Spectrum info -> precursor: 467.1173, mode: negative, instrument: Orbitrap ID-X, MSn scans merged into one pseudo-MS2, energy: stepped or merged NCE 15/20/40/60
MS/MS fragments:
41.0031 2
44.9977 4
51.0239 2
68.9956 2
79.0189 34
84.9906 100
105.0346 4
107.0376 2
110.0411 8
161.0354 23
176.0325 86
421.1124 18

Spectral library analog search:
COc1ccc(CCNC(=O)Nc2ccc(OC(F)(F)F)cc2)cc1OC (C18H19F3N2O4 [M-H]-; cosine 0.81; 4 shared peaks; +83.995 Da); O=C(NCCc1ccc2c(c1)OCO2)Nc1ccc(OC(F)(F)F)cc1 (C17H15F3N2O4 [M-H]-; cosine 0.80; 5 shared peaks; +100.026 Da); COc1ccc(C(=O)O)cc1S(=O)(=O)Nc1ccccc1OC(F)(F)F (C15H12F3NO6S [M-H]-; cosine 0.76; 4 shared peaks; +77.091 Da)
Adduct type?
[M+HCOO]-
Which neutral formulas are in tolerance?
C21H24Cl2F4 (-0.1 ppm), C19H17F3N4O4 (-2.6 ppm), C17H16F6N4O2 (+3.2 ppm), C15H28ClFO8S (+3.2 ppm), C14H24Cl2N8OS (+4.8 ppm); 119 CHNOPSFCl formulas within 5 ppm
What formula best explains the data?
C19H17F3N4O4
Assign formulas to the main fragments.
421.1124 C19H16F3N4O4-, 161.0354 C8H5N2O2-, 105.0346 C7H5O-, 84.9906 CF3O-
Total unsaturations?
12
Proposed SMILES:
O=C(NCCCn1nc(-c2ccco2)ccc1=O)Nc1ccc(OC(F)(F)F)cc1
